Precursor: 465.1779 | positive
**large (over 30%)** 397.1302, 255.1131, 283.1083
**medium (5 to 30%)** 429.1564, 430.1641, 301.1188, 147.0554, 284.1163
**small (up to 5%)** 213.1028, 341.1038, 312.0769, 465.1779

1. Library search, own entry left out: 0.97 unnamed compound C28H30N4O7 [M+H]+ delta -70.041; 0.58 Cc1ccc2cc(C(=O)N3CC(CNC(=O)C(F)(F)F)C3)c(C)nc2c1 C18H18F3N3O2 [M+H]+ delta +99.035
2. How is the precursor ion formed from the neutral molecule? [M+H]+
3. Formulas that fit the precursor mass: C12H27F2N8O7P (-0.5 ppm), C21H31ClF2N2O3S (-1.2 ppm), C24H24N4O6 (+2.2 ppm), C21H29Cl2F3N4 (-3.3 ppm); 135 CHNOPSFCl formulas within 5 ppm
4. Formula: C24H24N4O6
5. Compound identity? Tryptoquivaline R
6. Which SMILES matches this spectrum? COC(=O)C(CC1(O)c2ccccc2N2C(=O)C(C)(C)N(O)C21)n1cnc2ccccc2c1=O
7. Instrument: Orbitrap ID-X
8. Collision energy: NCE 15%
